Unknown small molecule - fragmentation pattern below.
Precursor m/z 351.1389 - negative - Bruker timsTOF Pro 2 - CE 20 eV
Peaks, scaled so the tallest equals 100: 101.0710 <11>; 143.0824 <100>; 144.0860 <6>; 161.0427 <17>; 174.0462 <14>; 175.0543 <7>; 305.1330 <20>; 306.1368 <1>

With [M+HCOO]- as the ion type, we get M = 351.1389 - 44.9982 = 306.1407.
Taking C16H22N2O2S from the 33 candidates at 10 ppm (+1.6 ppm error, RDBE 7).
How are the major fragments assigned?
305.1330 C16H21N2O2S-, loss of formic acid from the adduct (CH2O2)
175.0543 C6H11N2O2S-, loss of C11H12O2
174.0462 C6H10N2O2S-, loss of C11H13O2
161.0427 C10H9S-, loss of C7H14N2O4
143.0824 C6H11N2O2-, loss of C11H12O2S
101.0710 C4H9N2O-, loss of C13H14O3S
Pieces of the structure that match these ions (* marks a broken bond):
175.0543 *SCC(=O)NCCNC(C)=O
174.0462 *SCC(=O)NCCNC(C)=O
161.0427 *SC1CCCc2ccccc21
143.0824 *CC(=O)NCCNC(C)=O
Note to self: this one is CC(=O)NCCNC(=O)CSC1CCCc2ccccc21, C16H22N2O2S.
